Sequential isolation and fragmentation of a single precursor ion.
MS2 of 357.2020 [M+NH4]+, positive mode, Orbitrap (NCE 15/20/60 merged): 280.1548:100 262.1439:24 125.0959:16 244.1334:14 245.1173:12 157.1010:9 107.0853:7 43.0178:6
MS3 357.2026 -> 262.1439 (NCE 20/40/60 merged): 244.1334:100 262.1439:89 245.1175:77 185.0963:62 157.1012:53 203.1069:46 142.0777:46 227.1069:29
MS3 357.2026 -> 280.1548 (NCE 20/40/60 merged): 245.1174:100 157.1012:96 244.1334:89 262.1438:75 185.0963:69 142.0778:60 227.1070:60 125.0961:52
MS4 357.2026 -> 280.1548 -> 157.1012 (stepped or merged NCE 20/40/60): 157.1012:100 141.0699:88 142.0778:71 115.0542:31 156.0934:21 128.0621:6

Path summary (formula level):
C17H29N2O6+ -(C2H9NO3)-> C15H20NO3+
C17H29N2O6+ -(C2H7NO2)-> C15H22NO4+ -(C3H9NO4)-> C12H13+
FORMULA	C17H25NO6
NP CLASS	Alkaloids > Lysine alkaloids > Piperidine alkaloids
SMILES	CC(=O)OC1(C)CC(C)C(=O)C(C(O)CC2CC(=O)NC(=O)C2)C1
NAME	Acetoxycycloheximide
REPORTED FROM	Streptomyces pulveraceus
